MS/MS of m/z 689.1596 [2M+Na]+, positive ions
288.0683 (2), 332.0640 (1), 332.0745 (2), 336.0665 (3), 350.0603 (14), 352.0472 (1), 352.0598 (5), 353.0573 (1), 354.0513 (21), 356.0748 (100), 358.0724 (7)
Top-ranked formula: C14H17F2NO4S. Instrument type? Bruker timsTOF Pro 2. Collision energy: 40 eV. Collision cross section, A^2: 244.8.
